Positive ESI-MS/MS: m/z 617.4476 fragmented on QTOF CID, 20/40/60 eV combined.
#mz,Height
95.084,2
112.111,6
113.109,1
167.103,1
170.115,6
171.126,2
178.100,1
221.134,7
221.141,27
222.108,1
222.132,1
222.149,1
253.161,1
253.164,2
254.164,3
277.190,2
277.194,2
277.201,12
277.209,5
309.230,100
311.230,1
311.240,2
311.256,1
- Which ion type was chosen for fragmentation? [2M+H]+
- Best-fit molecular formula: C16H28N4O2
- Deduce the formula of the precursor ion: C32H57N8O4+
- RDBE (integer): 5
- Structure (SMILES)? COC1(C)CCCN(C(=O)Nc2cnn(C(C)(C)C)c2)CC1
- What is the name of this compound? N-(1-tert-butyl-1H-pyrazol-4-yl)-4-methoxy-4-methylazepane-1-carboxamide
